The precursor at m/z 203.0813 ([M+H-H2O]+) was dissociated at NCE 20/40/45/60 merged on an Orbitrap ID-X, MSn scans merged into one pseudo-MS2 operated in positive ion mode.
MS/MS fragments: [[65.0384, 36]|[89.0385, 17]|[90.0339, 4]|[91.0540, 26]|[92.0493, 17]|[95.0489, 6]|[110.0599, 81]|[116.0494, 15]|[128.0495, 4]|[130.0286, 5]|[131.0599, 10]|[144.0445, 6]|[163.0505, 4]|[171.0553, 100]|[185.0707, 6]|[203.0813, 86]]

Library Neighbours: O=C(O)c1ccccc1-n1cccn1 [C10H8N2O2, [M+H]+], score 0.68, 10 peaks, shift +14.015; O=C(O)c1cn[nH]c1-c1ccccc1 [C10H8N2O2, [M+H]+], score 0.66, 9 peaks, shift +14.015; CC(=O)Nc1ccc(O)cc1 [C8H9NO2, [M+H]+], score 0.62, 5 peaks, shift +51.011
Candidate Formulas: C9H14F2N2S (+0.1 ppm), C11H12N2O3 (-0.9 ppm), C6H13ClN6O (+3.0 ppm); 4 CHNOPSFCl formulas within 5 ppm
Formula: C11H12N2O3
Fragments: 171.0553 C10H7N2O+, 110.0599 C6H8NO+, 92.0493 C6H6N+
Smiles: O=C(O)C1CC(=O)N(Cc2ccccn2)C1
